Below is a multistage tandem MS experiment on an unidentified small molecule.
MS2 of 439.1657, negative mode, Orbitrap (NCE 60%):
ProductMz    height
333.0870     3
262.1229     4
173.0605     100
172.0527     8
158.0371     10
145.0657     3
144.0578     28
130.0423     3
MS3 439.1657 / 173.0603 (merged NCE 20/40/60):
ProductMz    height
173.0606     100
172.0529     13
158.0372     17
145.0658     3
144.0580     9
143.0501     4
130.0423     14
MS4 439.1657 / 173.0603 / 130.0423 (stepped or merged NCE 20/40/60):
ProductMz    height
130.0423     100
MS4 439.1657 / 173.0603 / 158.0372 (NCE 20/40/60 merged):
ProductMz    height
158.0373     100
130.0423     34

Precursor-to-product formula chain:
C27H23N2O4-, minus C16H14N2O2 gives C11H9O2-, minus C2H3O gives C9H6O-
C27H23N2O4-, minus C16H14N2O2 gives C11H9O2-, minus CH3 gives C10H6O2-
Which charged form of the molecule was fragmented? [M-H]-. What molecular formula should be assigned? C27H24N2O4. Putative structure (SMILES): Cc1cc(O)cc(C)c1C=C1C(=O)N(Cc2ccccc2)C(=O)N(Cc2ccccc2)C1=O.
